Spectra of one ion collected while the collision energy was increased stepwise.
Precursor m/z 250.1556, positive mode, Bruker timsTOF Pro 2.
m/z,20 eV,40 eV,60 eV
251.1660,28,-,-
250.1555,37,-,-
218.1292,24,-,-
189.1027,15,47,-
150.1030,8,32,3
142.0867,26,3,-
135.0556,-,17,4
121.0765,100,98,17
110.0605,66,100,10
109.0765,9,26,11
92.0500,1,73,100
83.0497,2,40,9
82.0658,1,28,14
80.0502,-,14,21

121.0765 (C7H9N2+) dominates at low energy and 92.0500 (C6H6N+) at high energy.
adduct: [M+H]+
fragments: 218.1292 C12H16N3O+; 189.1027 C11H13N2O+; 150.1030 C8H12N3+; 142.0867 C7H12NO2+; 135.0556 C7H7N2O+; 121.0765 C7H9N2+; 110.0605 C6H8NO+; 109.0765 C6H9N2+
formula: C13H19N3O2
smiles: COCC1(C(=O)Nc2cccc(C)n2)CCNC1
name: 3-(methoxymethyl)-N-(6-methylpyridin-2-yl)pyrrolidine-3-carboxamide
